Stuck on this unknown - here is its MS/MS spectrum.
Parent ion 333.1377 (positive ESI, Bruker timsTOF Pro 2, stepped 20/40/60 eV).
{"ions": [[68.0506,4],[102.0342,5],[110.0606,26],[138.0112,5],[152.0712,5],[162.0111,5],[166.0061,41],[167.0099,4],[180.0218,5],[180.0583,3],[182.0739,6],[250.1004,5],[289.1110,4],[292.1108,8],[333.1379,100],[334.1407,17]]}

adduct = [M+H]+
formula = C18H21ClN2O2
smiles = Cc1noc(C)c1CCC(=O)N1CCCCc2cc(Cl)ccc21
